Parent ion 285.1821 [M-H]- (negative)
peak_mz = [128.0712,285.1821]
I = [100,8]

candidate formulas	C14H26N2O4 (+0.4 ppm), C15H22N6 (-4.3 ppm)
formula	C14H26N2O4
precursor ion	C14H25N2O4-
smiles	CCC(CC)(CNC(=O)N1CCC(C)(C(=O)O)C1)OC
instrument	Orbitrap ID-X
collision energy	NCE 15/20/60 merged
